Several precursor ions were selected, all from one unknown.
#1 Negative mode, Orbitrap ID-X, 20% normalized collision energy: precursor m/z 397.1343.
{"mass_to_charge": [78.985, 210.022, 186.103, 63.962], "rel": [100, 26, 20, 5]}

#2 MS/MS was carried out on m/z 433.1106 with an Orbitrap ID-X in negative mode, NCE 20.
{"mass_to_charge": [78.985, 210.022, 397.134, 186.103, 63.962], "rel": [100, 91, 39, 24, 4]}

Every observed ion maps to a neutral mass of 398.1416 from 397.1343 as [M-H]-; 398.1412 from 433.1106 as [M+Cl]-.
{"formula": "C20H22N4O3S", "fragments": "from the [M+Cl]- precursor, 397.134 C20H21N4O3S-, 210.022 C9H8NO3S-, 186.103 C11H12N3-, 78.985 CH3O2S-, 63.962 O2S-", "smiles": "Cc1nn(C)c(NC(=O)Nc2ccc(CS(C)(=O)=O)cc2)c1-c1ccccc1"}
